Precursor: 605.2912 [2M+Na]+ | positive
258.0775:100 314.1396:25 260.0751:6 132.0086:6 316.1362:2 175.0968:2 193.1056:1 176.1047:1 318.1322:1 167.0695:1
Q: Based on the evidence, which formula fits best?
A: C13H25NO4S
Q: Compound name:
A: 1-hydroxy-N-[2-(2-methylpropane-2-sulfonyl)ethyl]cyclohexane-1-carboxamide
Q: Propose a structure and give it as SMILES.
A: C(CNC(=O)C1(O)CCCCC1)S(=O)(=O)C(C)(C)C
Q: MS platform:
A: Bruker timsTOF Pro 2
Q: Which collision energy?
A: 60 eV
Q: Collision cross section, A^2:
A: 237.9
